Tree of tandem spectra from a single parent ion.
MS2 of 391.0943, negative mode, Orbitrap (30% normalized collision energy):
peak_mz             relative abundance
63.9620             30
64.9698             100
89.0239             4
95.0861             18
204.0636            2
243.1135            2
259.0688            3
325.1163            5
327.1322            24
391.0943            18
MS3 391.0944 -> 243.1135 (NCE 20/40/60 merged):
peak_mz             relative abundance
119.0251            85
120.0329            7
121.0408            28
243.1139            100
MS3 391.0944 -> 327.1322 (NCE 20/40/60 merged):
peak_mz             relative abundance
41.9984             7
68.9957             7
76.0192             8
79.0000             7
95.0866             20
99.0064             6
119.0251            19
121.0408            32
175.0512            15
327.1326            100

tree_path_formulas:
C16H18F3N2O4S- -(C2H3F3O2S)-> C14H15N2O2-
C16H18F3N2O4S- -(O2S)-> C16H18F3N2O2-
1. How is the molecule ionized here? [M-H]-
2. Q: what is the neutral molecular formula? C16H19F3N2O4S
3. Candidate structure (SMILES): O=C(NCc1ccc(OCC(F)(F)F)nc1)C1CC12CCS(=O)(=O)CC2
